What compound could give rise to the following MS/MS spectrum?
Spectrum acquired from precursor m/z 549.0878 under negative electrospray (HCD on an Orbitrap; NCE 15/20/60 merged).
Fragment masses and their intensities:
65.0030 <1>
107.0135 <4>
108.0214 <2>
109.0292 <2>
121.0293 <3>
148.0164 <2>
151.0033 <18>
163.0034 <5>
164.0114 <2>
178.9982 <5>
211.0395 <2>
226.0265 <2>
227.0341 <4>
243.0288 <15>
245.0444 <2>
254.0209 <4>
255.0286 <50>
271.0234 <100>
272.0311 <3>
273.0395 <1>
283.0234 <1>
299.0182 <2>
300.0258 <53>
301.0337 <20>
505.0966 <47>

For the [M-H]- case the neutral comes to 549.0878 + 1.0073 = 550.0951 Da.
Got 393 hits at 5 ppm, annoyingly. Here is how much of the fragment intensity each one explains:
C18H23N4O14P +0.4 ppm, 100%
C29H24ClO7P +0.5 ppm, 100%
C24H22O15 -1.4 ppm, 100%
Candidate C24H22O15 preferred (-1.4 ppm, RDBE 14); candidates such as C18H23N4O14P achieve the same coverage only with more heteroatom kinds.
Taking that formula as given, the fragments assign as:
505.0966 C23H21O13-, loss of carbon dioxide (CO2)
301.0337 C15H9O7-, loss of C9H12O8
300.0258 C15H8O7-, loss of C9H13O8
271.0234 C14H7O6-, loss of C10H14O9
255.0286 C14H7O5-, loss of C10H14O10
254.0209 C14H6O5-, loss of C10H15O10
163.0034 C8H3O4-, loss of C16H18O11
151.0033 C7H3O4-, loss of C17H18O11; flavonoid A-ring RDA ion (1,3A-)
107.0135 C6H3O2-, loss of C18H18O13
Annotated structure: Quercetin 3-O-malonylglucoside (C24H22O15), O=C(O)CC(=O)OCC1OC(Oc2c(-c3ccc(O)c(O)c3)oc3cc(O)cc(O)c3c2=O)C(O)C(O)C1O
NP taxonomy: Shikimates and Phenylpropanoids; Flavonoids; Flavonols
What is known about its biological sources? Morus alba
